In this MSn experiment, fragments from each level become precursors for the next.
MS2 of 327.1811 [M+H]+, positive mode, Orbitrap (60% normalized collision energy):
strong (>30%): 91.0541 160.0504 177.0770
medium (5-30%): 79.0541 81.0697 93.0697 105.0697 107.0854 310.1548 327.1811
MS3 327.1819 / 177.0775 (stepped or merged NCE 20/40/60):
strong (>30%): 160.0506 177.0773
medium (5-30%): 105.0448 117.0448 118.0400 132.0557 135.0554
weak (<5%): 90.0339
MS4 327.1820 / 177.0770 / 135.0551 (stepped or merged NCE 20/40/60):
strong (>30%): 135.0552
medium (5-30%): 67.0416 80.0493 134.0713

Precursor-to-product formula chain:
C18H23N4O2+, minus C10H14O gives C8H9N4O+, minus CH2N2 gives C7H7N2O+
{"formula": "C18H22N4O2", "name": "Peficitinib", "smiles": "NC(=O)c1cnc2[nH]ccc2c1NC1C2CC3CC1CC(O)(C3)C2"}
